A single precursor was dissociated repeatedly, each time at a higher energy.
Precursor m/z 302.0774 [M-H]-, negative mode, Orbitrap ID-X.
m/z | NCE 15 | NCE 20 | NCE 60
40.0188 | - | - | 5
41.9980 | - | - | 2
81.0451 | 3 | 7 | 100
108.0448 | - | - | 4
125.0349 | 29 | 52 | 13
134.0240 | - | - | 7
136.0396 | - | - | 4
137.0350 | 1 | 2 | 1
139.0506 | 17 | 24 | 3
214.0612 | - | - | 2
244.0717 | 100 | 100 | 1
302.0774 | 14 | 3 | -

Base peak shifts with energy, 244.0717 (C12H10N3O3-) first, then 81.0451 (C4H5N2-) at the top of the ramp.
- What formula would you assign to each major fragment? 244.0717 C12H10N3O3-; 139.0506 C6H7N2O2-; 125.0349 C5H5N2O2-; 81.0451 C4H5N2-
- Which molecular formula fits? C14H13N3O5
- Output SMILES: Cc1cc(C(=O)OCC(=O)Nc2ccc3c(c2)OCO3)n[nH]1
